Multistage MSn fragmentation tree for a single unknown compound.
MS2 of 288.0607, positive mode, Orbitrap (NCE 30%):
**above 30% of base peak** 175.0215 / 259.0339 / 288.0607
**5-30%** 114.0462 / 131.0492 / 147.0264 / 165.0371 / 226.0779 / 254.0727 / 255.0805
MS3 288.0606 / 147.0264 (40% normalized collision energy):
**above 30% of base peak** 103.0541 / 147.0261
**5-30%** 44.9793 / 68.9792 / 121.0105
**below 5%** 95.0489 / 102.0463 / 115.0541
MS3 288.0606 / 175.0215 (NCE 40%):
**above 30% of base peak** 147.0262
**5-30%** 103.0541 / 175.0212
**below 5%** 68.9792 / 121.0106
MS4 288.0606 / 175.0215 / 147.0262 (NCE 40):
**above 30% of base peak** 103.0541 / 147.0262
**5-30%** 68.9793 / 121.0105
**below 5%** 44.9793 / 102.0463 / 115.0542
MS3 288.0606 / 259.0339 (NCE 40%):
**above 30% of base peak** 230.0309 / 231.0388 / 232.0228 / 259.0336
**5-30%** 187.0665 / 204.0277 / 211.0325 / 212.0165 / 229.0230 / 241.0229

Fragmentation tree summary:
C14H11FN3OS+, minus C5H4FN3O gives C9H7S+
C14H11FN3OS+, minus C4H4FN3 gives C10H7OS+, minus CO gives C9H7S+
C14H11FN3OS+, minus CH3N gives C13H8FN2OS+
1. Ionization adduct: [M+H-H2O]+
2. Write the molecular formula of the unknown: C14H12FN3O2S
3. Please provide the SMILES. OC(CNc1ncc(F)cn1)c1ccc(-c2ccco2)s1
